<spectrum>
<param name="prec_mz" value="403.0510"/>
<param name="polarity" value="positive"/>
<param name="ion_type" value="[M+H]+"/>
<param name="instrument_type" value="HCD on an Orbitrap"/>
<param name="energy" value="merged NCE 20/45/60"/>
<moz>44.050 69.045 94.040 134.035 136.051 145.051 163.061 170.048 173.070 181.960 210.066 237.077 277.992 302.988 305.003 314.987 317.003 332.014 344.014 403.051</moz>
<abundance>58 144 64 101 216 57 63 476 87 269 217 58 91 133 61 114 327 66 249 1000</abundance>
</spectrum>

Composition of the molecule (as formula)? C16H15BrN6O2
SMILES: CNC(=O)Cn1cc(Nc2cc(Oc3ccccc3Br)ncn2)cn1
